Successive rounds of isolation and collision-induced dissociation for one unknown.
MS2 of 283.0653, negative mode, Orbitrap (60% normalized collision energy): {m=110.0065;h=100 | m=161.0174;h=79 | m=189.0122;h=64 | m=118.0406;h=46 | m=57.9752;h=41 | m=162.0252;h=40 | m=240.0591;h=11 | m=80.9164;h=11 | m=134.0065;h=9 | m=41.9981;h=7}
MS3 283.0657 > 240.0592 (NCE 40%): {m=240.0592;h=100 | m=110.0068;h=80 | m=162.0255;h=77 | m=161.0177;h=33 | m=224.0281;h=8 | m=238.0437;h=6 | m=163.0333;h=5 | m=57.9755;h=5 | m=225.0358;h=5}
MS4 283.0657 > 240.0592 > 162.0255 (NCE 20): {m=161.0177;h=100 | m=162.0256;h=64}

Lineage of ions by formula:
C14H11N4OS- -(CHNO)-> C13H10N3S- -(C5H4N)-> C8H6N2S-
Ion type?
[M-H]-
What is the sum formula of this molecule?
C14H12N4OS
Which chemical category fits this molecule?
Diazanaphthalenes / Benzodiazines
Molecular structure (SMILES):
Cc1ccc2[nH]c(N)nc(=O)c2c1Sc1ccncc1
Compound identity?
Nolatrexed
